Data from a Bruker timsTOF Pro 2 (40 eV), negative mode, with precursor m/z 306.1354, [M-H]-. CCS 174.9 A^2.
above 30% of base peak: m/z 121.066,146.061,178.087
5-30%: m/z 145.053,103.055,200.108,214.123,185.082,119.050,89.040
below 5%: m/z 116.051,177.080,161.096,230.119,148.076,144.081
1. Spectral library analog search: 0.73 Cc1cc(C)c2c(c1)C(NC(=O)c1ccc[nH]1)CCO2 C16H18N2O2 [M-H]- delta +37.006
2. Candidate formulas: C16H21NO5 (+2.3 ppm), C14H23F2NO2S (+3.0 ppm), C14H18FN5O2 (-5.8 ppm), C11H21F4NO4 (+6.5 ppm), C9H18FN7O4 (+7.3 ppm); 23 CHNOPSFCl formulas within 10 ppm
3. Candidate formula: C16H21NO5
4. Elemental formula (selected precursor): C16H20NO5-
5. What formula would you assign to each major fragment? 178.087 C10H12NO2-, 146.061 C9H8NO-, 145.053 C9H7NO-, 121.066 C8H9O-, 103.055 C8H7-
6. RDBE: 7
7. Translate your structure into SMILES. COCc1cccc(C(=O)N(CC(=O)O)C2CCOCC2)c1
